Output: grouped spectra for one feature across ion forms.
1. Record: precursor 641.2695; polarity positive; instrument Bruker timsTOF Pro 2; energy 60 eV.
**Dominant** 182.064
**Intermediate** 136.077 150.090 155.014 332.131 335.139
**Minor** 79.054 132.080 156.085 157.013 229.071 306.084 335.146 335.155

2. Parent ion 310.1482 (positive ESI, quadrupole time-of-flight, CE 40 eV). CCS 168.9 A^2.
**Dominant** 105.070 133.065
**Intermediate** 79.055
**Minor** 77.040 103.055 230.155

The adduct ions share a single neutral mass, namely 309.1401 from 641.2695 as [2M+Na]+, 309.1409 from 310.1482 as [M+H]+.
- What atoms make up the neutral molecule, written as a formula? C16H23NO3S
- Fragment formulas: from the [M+H]+ precursor, 230.155 C15H20NO+, 133.065 C9H9O+, 105.070 C8H9+, 103.055 C8H7+, 79.055 C6H7+
- Identify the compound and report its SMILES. C1CCN(C(=O)c2cccc(C)c2C)CC1CS(C)(=O)=O
- Common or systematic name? 1-(2,3-dimethylbenzoyl)-3-(methanesulfonylmethyl)piperidine
